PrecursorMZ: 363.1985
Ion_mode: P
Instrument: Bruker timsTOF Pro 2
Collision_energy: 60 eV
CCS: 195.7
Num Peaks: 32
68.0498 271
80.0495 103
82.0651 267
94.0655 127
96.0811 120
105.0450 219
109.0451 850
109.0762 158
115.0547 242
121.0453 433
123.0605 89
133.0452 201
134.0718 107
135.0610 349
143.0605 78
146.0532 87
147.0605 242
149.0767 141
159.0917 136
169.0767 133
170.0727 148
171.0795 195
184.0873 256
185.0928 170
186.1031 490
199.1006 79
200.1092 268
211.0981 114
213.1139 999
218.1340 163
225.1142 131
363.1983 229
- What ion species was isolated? [M+H]+
- How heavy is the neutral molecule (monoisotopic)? 362.1907
- Exercise: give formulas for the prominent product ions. 213.1139 C12H13N4+; 186.1031 C11H12N3+; 135.0610 C9H8F+; 121.0453 C8H6F+; 109.0451 C7H6F+
- Hallmark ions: 109.0451 = fluorobenzyl
- Which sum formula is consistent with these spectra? C22H23FN4
- Equivalents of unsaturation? 13
- Predicted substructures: aniline nitrogen; benzene ring; pyridine; piperidine; pyrimidine; aryl fluoride
- Any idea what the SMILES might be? Cc1nc(-c2cccnc2)nc(N2CCC(c3ccc(F)cc3)CC2)c1C
